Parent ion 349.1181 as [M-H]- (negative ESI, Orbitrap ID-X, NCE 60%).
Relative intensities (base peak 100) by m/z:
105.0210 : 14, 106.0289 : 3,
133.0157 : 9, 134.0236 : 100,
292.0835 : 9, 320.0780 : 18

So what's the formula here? C20H18N2O4. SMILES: c1cc(OCC)c(O)c(-c2nc3c(c(=O)[nH]2)Cc2cccc(C)c2O3)c1.
